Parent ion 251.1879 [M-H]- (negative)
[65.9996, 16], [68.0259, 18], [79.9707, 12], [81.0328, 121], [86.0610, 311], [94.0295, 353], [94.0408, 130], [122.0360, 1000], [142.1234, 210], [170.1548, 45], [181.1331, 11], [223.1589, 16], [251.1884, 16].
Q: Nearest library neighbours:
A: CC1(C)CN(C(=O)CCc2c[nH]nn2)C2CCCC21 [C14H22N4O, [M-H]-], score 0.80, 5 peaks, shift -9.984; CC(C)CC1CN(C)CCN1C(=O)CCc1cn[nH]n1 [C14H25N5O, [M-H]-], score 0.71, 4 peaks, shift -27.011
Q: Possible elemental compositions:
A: C13H24N4O (+0.7 ppm), C10H25FN4O2 (-3.9 ppm)
Q: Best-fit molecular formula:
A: C13H24N4O
Q: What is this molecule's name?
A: N-ethyl-N-(2-ethylbutyl)-3-(1H-1,2,3-triazol-4-yl)propanamide
Q: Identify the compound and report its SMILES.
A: C(=O)(CCc1c[nH]nn1)N(CC)CC(CC)CC
Q: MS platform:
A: Bruker timsTOF Pro 2
Q: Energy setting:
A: 40 eV
Q: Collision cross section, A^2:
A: 163.7
